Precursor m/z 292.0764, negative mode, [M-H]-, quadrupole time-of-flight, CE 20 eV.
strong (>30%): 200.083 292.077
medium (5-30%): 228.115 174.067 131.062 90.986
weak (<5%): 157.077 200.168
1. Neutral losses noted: O2S (sulfur dioxide) to 228.115
2. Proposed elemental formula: C13H15N3O3S
3. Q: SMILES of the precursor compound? Cc1ccc2[nH]nc(C(=O)N3CCS(=O)(=O)CC3)c2c1
